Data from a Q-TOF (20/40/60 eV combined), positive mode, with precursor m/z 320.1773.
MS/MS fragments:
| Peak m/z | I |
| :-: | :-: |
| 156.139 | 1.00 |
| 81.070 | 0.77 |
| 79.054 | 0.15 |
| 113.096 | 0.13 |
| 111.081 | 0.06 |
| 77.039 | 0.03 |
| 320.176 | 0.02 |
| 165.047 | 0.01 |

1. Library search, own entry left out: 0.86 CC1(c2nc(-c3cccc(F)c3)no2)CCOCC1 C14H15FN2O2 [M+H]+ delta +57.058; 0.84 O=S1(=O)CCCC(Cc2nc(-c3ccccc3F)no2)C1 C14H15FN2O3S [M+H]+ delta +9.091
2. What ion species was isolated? [M+H]+
3. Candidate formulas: C17H22FN3O2 (+1.3 ppm), C12H25F4N3S (-1.6 ppm), C13H18FN9 (+9.7 ppm); 21 CHNOPSFCl formulas within 10 ppm
4. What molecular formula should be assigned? C17H22FN3O2
5. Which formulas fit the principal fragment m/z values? 156.139 C9H18NO+; 113.096 C7H13O+; 111.081 C7H11O+; 81.070 C6H9+; 79.054 C6H7+
6. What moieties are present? methoxy; tertiary amine; benzene ring; aryl fluoride
7. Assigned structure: COC1CCC(N(C)Cc2nnc(-c3ccc(F)cc3)o2)CC1
